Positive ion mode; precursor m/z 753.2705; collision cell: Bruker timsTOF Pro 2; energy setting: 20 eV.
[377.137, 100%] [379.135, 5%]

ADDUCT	[2M+H]+
NEUTRAL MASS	376.1302
FORMULA	C18H21ClN4O3
